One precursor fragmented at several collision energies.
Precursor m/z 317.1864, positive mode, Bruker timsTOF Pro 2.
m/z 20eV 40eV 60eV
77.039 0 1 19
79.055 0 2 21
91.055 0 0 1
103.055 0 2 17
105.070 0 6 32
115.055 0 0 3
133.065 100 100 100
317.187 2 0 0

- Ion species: [M+H]+
- Fragment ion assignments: 133.065 C9H9O+, 105.070 C8H9+, 103.055 C8H7+, 79.055 C6H7+, 77.039 C6H5+
- Which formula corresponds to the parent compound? C18H24N2O3
- Structure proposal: O=C(C1CCCO1)N1CCN(Cc2ccc3c(c2)CCO3)CC1
